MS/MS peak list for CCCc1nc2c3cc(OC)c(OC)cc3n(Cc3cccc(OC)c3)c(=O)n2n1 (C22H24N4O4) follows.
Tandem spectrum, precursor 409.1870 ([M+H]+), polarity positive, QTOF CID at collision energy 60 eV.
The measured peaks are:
abundant (above 30% of base peak): 121.0655 [C8H9O+]; 91.0553 [C7H7+]
less abundant (5-30%): 106.0422; 78.0474 [C6H6+]; 77.0398 [C6H5+]
CCS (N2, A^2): 202.8
